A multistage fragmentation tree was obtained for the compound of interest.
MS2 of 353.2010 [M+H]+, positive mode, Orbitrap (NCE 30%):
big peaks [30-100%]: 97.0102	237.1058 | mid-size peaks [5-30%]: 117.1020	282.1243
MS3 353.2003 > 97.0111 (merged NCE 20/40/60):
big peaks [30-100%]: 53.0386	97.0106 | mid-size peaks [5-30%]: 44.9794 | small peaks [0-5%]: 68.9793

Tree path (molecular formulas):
C17H29N4O2S+ -(C12H24N4O2)-> C5H5S+
- Write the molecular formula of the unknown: C17H28N4O2S
- Assigned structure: C(NC(=O)NC(C)C(=O)N(C)C)C1CCN(Cc2cccs2)CC1
- Which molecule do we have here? N,N-dimethyl-2-{[({1-[(thiophen-2-yl)methyl]piperidin-4-yl}methyl)carbamoyl]amino}propanamide
